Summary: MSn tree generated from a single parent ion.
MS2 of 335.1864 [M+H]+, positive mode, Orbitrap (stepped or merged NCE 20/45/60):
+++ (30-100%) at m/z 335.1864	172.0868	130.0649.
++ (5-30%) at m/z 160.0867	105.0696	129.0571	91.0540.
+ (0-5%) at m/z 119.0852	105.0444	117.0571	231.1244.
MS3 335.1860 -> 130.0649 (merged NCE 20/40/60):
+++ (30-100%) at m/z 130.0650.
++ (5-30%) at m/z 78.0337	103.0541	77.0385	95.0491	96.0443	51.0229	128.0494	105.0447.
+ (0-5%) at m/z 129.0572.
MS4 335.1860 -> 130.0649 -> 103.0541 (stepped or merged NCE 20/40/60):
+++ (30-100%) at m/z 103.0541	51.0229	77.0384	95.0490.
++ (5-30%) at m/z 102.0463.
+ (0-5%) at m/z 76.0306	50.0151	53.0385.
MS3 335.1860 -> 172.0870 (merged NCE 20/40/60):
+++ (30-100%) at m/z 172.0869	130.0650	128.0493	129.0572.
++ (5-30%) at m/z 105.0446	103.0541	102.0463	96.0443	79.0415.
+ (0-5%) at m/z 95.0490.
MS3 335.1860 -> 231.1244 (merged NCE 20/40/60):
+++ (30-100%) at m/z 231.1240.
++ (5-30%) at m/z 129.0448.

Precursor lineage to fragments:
C20H23N4O+ -(C11H15N3O)-> C9H8N+ -(CHN)-> C8H7+
C20H23N4O+ -(C10H13NO)-> C10H10N3+
C20H23N4O+ -(C8H8)-> C12H15N4O+
{"formula": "C20H22N4O", "smiles": "CCC(C(=O)NCc1cc(-c2ccccn2)nn1C)c1ccccc1"}
